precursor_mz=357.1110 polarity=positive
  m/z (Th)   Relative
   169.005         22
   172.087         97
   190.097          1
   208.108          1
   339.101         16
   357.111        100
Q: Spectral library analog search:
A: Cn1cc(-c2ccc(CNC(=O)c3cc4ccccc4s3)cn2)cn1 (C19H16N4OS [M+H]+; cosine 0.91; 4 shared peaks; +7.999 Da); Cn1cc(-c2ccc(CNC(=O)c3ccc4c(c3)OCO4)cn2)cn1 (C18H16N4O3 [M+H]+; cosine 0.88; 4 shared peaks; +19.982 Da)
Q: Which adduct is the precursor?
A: [M+H]+
Q: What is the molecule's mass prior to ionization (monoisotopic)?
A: 356.1040
Q: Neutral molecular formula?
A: C18H17ClN4O2
Q: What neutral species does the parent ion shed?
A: H2O (water) to 339.101
Q: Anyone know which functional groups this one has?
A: amide, methoxy, benzene ring, aryl chloride
Q: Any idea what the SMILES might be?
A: n1c(-c2ccccc2)n[nH]c1CCNC(=O)c1cc(Cl)cc(OC)c1
Q: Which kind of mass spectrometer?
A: Orbitrap ID-X
Q: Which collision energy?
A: NCE 20
